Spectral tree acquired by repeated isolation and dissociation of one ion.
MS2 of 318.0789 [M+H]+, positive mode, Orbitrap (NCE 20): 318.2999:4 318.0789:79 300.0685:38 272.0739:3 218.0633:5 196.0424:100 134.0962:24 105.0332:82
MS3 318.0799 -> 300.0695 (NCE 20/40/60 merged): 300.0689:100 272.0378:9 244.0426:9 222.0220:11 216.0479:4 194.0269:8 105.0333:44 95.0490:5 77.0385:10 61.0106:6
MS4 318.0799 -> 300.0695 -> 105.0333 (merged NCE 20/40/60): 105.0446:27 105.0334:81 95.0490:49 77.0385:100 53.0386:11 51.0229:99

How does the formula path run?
C16H16NO4S+ -(H2O)-> C16H14NO3S+ -(C9H9NO2S)-> C7H5O+
FORMULA: C16H15NO4S
SMILES: O=C(O)CC1CC(C(=O)c2ccccc2)=C2SCCN2C1=O
NAME: (8-benzoyl-5-oxo-2,3,6,7-tetrahydro-5H-[1,3]thiazolo[3,2-a]pyridin-6-yl)acetic acid
